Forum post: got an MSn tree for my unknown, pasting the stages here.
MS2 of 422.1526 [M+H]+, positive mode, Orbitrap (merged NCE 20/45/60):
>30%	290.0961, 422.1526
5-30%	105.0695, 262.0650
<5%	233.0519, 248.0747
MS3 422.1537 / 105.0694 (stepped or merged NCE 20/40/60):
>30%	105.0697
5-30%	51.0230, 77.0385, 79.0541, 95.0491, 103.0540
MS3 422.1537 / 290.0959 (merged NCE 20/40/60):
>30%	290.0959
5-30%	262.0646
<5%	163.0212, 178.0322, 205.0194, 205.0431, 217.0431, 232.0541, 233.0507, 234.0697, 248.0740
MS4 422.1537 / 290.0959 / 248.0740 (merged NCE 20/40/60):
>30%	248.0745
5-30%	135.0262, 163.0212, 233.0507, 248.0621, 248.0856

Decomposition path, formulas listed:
C23H24N3O3S+, minus C15H15N3O3S gives C8H9+
C23H24N3O3S+, minus C9H8O gives C14H16N3O2S+, minus CH2N2 gives C13H14NO2S+
Best-fit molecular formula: C23H23N3O3S. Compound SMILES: CCN1C(=O)COc2ccc(-c3nc(NC(=O)CCc4ccccc4)sc3C)cc21.
